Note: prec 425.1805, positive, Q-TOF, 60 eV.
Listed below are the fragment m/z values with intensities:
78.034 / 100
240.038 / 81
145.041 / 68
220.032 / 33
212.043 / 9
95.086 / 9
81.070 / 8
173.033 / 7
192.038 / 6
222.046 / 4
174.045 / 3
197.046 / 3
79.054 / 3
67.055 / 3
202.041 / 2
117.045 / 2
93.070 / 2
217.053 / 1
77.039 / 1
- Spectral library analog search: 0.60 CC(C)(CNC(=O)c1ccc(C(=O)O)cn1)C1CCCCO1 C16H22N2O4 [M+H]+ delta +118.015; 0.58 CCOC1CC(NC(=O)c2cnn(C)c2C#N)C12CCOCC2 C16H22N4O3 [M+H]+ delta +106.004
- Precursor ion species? [M+H]+
- Formula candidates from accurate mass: C20H23F3N4O3 (+2.4 ppm), C16H30FN4O4PS (+5.4 ppm), C19H27F3O7 (+5.5 ppm); 170 CHNOPSFCl formulas within 10 ppm
- Elemental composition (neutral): C20H23F3N4O3
- Write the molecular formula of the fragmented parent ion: C20H24F3N4O3+
- MS2 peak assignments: 240.038 C10H5F3N3O+, 220.032 C10H4F2N3O+, 212.043 C9H5F3N3+, 95.086 C7H11+, 78.034 C5H4N+
- Neutral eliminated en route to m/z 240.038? C10H19NO2
- Determine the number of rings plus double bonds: 10
- Groups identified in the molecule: ester, amide, pyridine, piperidine, pyrazole, trifluoromethyl
- Which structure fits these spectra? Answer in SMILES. CCOC(=O)CCC1CCCN(C(=O)c2cnn(-c3ccccn3)c2C(F)(F)F)C1
- What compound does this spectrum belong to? ethyl 3-{1-[1-(pyridin-2-yl)-5-(trifluoromethyl)-1H-pyrazole-4-carbonyl]piperidin-3-yl}propanoate
